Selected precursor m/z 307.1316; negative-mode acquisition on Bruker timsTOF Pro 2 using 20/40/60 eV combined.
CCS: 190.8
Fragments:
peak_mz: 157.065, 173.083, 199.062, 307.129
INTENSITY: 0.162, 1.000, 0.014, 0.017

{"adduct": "[M-H]-", "neutral_mass": "308.1386", "candidate_formulas": "C16H16N6O (+1.0 ppm), C8H20F4N6S (-5.7 ppm), C20H20O3 (-7.7 ppm), C9H21N6O4P (+8.7 ppm); 35 CHNOPSFCl formulas within 10 ppm", "formula": "C16H16N6O", "precursor_ion": "C16H15N6O-", "fragments": "173.083 C9H9N4-", "smiles": "O=C(NCc1cccnc1)NCc1nc(-c2ccccc2)n[nH]1"}
